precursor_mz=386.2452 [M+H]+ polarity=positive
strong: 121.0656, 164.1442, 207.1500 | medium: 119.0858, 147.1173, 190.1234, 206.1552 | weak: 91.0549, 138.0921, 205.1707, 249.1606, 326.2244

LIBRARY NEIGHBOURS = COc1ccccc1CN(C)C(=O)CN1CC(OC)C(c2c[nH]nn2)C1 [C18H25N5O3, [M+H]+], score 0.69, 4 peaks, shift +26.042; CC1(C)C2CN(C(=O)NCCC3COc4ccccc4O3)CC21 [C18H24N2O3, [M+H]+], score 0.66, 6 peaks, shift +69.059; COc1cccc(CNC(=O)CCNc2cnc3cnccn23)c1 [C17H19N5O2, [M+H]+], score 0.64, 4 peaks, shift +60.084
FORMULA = C22H31N3O3
RDBE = 9
SMILES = c1cc(CCNC(=O)NCC2(NC(C)=O)C3CC4CC(C3)CC2C4)ccc1O
INSTRUMENT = Bruker timsTOF Pro 2
COLLISION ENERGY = 40 eV
CCS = 186.5
